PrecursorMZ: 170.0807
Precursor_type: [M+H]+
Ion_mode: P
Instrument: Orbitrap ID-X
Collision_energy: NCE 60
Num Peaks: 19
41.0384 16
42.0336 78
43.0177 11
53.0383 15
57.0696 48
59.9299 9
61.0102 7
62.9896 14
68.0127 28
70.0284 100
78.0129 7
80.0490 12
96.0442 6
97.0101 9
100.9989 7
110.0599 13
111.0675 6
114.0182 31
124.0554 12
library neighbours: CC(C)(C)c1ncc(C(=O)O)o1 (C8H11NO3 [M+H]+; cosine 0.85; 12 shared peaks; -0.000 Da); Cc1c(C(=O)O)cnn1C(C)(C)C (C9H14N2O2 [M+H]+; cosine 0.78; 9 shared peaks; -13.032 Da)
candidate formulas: C6H13F2NS (-1.5 ppm), C8H11NO3 (-2.8 ppm)
formula: C8H11NO3
precursor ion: C8H12NO3+
fragments: 114.0182 C4H4NO3+; 110.0599 C6H8NO+; 80.0490 C5H6N+; 70.0284 C3H4NO+; 68.0127 C3H2NO+; 57.0696 C4H9+; 42.0336 C2H4N+; 41.0384 C3H5+
smiles: C(C)(C)(C)c1ocnc1C(=O)O
